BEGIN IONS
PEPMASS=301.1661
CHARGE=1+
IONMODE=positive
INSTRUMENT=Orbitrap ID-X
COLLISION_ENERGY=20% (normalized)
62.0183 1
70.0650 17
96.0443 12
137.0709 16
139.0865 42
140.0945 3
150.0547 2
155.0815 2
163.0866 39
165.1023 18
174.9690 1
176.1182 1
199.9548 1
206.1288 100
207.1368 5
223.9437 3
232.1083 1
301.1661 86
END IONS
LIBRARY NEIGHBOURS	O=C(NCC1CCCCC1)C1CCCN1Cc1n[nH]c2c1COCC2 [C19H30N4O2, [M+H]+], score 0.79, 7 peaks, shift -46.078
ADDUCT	[M+H]+
FORMULA	C16H20N4O2
FRAGMENTS	206.1288 C11H16N3O+; 163.0866 C9H11N2O+; 139.0865 C7H11N2O+
RDBE	9
SMILES	c1cncc(OC2CCN(Cc3n[nH]c4c3COCC4)C2)c1
